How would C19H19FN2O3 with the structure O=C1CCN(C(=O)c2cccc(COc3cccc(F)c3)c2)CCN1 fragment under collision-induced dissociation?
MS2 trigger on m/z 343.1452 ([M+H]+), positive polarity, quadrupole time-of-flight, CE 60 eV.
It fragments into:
{"ions": {"90.047": 1.00, "89.039": 0.30, "118.042": 0.24, "91.055": 0.21, "152.063": 0.12, "153.070": 0.09, "119.050": 0.09, "161.084": 0.04, "186.047": 0.03, "153.084": 0.03, "127.053": 0.03, "104.064": 0.03, "159.061": 0.03, "181.073": 0.03, "141.102": 0.02, "166.041": 0.02, "201.075": 0.02, "171.058": 0.02}}
